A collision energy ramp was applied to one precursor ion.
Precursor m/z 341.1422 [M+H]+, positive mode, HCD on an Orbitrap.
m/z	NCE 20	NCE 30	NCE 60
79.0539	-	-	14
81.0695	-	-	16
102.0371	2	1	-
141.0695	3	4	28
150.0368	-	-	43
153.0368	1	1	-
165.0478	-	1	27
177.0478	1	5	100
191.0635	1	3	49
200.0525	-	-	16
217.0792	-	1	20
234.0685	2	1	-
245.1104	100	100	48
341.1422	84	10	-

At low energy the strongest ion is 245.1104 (C14H17N2S+), but at high energy 177.0478 (C9H9N2S+) outgrows it.
Q: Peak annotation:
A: 245.1104 C14H17N2S+, 217.0792 C12H13N2S+, 200.0525 C12H10NS+, 191.0635 C10H11N2S+, 177.0478 C9H9N2S+, 165.0478 C8H9N2S+, 150.0368 C8H8NS+, 81.0695 C6H9+
Q: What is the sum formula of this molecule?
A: C18H20N4OS
Q: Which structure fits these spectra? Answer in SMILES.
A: c1nccnc1OCC1CCN(c2nc3ccc(C)cc3s2)CC1
